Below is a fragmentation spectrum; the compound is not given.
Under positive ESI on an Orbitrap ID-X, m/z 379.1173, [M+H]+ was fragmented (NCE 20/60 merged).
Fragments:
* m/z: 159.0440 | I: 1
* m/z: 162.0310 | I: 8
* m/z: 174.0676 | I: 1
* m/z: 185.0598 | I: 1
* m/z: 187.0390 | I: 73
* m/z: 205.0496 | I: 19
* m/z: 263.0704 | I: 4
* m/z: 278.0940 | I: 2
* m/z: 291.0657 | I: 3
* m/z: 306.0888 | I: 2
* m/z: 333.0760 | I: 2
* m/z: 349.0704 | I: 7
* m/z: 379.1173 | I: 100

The [M+H]+ assignment implies a neutral mass of 379.1173 - 1.0073 = 378.1100 Da.
70 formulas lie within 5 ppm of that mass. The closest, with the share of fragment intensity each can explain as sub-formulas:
C20H20F2O3S -0.3 ppm, 97%
C22H18O6 -0.8 ppm, 100%
C16H19N4O5P +1.9 ppm, 100%
C14H21F2N4O2PS +2.5 ppm, 100%
C15H18N6O4S -2.6 ppm, 100%
Equal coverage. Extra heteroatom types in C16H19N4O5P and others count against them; C22H18O6 stands (-0.8 ppm, RDBE 14).
The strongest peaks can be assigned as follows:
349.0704 C20H13O6+, loss of C2H6
263.0704 C17H11O3+, loss of C5H8O3
187.0390 C11H7O3+, loss of C11H12O3
162.0310 C9H6O3+, loss of C13H13O3
So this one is Jamaicin, C22H18O6, with SMILES c1(-c2cc3c(cc2OC)OCO3)coc2c3c(ccc2c1=O)OC(C)(C)C=C3.
What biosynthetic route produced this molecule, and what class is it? Shikimates and Phenylpropanoids; Isoflavonoids; Isoflavones
